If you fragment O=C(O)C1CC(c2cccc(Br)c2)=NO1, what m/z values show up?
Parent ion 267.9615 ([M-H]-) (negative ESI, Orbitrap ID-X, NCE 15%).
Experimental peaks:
strong (>30%): 43.0185 41.0029
medium (5-30%): 267.9606 223.9708
weak (<5%): 78.9184
